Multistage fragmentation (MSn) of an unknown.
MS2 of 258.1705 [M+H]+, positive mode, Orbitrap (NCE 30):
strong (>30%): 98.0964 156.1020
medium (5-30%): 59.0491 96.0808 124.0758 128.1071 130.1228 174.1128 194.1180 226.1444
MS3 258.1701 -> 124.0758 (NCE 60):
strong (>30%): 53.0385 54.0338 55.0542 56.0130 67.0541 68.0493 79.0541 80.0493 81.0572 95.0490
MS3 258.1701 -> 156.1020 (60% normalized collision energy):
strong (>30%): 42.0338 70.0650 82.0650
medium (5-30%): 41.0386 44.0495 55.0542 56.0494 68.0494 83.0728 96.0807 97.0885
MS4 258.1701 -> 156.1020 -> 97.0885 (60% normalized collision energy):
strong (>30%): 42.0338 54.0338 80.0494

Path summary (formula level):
C13H24NO4+ -(C6H14O3)-> C7H10NO+
C13H24NO4+ -(C5H10O2)-> C8H14NO2+ -(C2H3O2)-> C6H11N+
Q: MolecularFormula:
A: C13H23NO4
Q: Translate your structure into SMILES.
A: C1C(OC)C(C)CCN1C(=O)C(CC)C(=O)OC
